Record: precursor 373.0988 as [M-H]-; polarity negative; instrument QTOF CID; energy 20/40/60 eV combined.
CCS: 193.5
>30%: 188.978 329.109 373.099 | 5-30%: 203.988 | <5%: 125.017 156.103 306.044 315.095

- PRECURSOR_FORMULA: C16H22ClN2O4S-
- Identify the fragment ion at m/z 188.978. C7H6ClO2S-
- Formula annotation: C16H23ClN2O4S
- Predicted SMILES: CCN(CC(=O)O)C1CCN(S(=O)(=O)c2cccc(Cl)c2C)CC1
